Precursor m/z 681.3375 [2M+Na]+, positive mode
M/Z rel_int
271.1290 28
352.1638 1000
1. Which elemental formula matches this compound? C18H23N3O3
2. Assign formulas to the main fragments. 352.1638 C18H23N3NaO3+
3. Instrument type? Bruker timsTOF Pro 2
4. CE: 60 eV
5. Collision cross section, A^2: 264.1
